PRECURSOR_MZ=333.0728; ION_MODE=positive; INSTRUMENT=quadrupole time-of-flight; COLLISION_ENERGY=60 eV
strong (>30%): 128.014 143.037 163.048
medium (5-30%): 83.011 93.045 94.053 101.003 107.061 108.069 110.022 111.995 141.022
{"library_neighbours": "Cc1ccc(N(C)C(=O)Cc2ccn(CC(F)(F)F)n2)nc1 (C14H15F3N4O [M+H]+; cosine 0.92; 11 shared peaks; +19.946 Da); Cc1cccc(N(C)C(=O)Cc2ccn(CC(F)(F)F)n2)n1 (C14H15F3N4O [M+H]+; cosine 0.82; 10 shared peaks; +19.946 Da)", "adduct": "[M+H]+", "formula": "C13H12ClF3N4O", "fragments": "163.048 C6H6F3N2+, 143.037 C6H8ClN2+, 128.014 C8H2NO+", "smiles": "CN(C(=O)Cc1ccn(CC(F)(F)F)n1)c1ccc(Cl)cn1"}
